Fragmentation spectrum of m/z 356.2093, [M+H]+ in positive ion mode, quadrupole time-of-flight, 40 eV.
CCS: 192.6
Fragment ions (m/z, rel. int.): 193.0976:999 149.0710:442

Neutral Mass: 355.2008
Formula: C19H25N5O2
Rdbe: 10
Smiles: CC1Cc2c(C(=O)N3CCN(c4cccnc4)CC3)nn(C)c2C(C)O1
Name: rac-1-(pyridin-3-yl)-4-[(5R,7S)-1,5,7-trimethyl-1H,4H,5H,7H-pyrano[3,4-c]pyrazole-3-carbonyl]piperazine
